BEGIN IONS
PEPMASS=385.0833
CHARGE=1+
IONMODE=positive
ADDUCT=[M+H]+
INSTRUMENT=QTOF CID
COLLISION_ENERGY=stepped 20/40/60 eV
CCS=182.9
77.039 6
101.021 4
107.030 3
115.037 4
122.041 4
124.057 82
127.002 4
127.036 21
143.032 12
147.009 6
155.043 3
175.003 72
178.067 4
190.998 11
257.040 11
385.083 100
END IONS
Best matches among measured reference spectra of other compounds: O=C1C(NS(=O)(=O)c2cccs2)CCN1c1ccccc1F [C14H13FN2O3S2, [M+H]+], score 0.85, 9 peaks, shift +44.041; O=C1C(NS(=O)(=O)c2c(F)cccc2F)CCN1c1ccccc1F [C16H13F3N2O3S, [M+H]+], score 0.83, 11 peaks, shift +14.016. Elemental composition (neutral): C17H15F3N2O3S. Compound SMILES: Cc1cc(S(=O)(=O)NC2CCN(c3ccccc3F)C2=O)c(F)cc1F.
